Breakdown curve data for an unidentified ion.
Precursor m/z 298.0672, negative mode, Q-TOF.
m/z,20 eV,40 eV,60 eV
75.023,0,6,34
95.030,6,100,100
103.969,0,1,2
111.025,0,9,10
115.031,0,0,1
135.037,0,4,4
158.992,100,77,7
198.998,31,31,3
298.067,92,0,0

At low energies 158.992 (C6H4FO2S-) dominates the spectrum; 95.030 (C6H4F-) does so at high energies.
Adduct	[M-H]-
Formula	C12H14FN3O3S
Smiles	CC(C)(C)c1nc(NS(=O)(=O)c2cccc(F)c2)no1
